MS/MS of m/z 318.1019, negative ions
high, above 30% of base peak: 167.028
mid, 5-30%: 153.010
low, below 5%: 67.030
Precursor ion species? [M-H]-. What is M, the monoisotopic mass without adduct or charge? 319.1088. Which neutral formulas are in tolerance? C16H18ClN3O2 (+1.3 ppm), C11H21ClF3N3S (-1.6 ppm), C9H23ClFN5S2 (+7.6 ppm), C17H21NOS2 (+8.5 ppm), C19H14FN3O (-9.1 ppm); 55 CHNOPSFCl formulas within 10 ppm. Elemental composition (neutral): C16H18ClN3O2. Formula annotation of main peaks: 167.028 C9H8ClO-, 67.030 C3H3N2-. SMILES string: n1ccn(CCCNC(=O)C2COc3ccc(Cl)cc3C2)c1. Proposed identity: 6-chloro-N-[3-(1H-imidazol-1-yl)propyl]-3,4-dihydro-2H-1-benzopyran-3-carboxamide. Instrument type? Bruker timsTOF Pro 2. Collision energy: 40 eV. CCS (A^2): 178.9.
